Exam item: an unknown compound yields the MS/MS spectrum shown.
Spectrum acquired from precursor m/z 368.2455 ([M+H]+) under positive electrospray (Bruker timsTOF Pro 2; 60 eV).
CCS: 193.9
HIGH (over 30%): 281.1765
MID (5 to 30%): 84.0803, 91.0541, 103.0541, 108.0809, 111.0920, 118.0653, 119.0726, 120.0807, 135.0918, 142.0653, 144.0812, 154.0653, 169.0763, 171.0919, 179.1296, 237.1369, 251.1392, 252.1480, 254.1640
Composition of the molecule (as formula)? C21H29N5O
Compound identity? N-[2-(morpholin-4-yl)-2-phenylethyl]-6-(piperidin-1-yl)pyrimidin-4-amine
Give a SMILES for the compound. c1ccc(C(CNc2cc(N3CCCCC3)ncn2)N2CCOCC2)cc1
